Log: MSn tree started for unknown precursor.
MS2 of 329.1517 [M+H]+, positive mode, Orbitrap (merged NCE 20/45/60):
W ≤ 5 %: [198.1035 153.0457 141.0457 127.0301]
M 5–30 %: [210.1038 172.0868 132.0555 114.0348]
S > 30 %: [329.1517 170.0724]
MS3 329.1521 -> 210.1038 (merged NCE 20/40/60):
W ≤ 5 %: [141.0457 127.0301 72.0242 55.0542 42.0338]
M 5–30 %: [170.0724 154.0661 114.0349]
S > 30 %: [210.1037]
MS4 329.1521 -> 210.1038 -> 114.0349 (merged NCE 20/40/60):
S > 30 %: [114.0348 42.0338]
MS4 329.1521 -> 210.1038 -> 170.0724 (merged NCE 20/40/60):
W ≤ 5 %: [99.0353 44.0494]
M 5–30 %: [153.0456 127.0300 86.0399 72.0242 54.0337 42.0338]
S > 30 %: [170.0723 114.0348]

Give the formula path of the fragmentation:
C16H18FN6O+ -(C6H5N3)-> C10H13FN3O+ -(C3H4)-> C7H9FN3O+
1. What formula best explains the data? C16H17FN6O
2. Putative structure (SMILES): Cc1nc(N(C)CC2CN(c3ccc(C#N)cn3)C2)[nH]c(=O)c1F
